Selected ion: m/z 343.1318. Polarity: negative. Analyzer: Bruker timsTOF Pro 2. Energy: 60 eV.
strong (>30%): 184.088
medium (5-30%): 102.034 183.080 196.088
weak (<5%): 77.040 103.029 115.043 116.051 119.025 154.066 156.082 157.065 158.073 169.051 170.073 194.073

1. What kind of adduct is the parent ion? [M-H]-
2. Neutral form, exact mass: 344.1386
3. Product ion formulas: 196.088 C12H10N3-, 194.073 C12H8N3-, 184.088 C11H10N3-
4. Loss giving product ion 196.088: C7H5N3O
5. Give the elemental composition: C19H16N6O
6. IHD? 15
7. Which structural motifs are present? amide, nitrile, benzene ring, pyridine, pyrrolidine
8. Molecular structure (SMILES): N#Cc1ccc(C(=O)N2CCCC2c2nc(-c3ccccc3)n[nH]2)nc1
